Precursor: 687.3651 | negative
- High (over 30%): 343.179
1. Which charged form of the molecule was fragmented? [2M-H]-
2. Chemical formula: C18H24N4O3
3. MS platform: Bruker timsTOF Pro 2
4. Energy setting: stepped 20/40/60 eV
5. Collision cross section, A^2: 262.5
